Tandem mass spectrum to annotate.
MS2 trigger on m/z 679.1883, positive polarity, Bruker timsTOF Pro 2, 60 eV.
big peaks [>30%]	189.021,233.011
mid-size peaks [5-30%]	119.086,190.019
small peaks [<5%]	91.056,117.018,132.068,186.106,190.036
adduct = [2M+Na]+
neutral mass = 328.0994
precursor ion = C32H32N8NaO4S2+
fragments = 189.021 C6H6N4NaS+, 119.086 C9H11+
formula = C16H16N4O2S
rdbe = 11
groups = ester; benzene ring; thiazole
smiles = Cc1cccc(C(C)OC(=O)c2sc(-c3nnc[nH]3)nc2C)c1
name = 1-(3-methylphenyl)ethyl 4-methyl-2-(4H-1,2,4-triazol-3-yl)-1,3-thiazole-5-carboxylate
